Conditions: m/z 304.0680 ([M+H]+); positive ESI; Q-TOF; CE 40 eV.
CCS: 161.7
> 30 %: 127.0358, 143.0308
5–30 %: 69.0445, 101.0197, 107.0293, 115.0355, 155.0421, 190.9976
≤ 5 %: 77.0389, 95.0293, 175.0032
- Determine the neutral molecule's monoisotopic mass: 303.0602
- Report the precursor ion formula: C10H12F2N5O2S+
- What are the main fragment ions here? 190.9976 C7H5F2O2S+, 127.0358 C7H5F2+, 115.0355 C6H5F2+, 107.0293 C7H4F+, 95.0293 C6H4F+
- m/z 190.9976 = C7H5F2O2S+
- Neutral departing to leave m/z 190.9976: C3H7N5
- MolecularFormula: C10H11F2N5O2S
- Total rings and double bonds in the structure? 7
- Functional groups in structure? sulfonamide; benzene ring; aryl fluoride
- Any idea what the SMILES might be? Cc1cc(S(=O)(=O)NCc2nnn(C)n2)c(F)cc1F
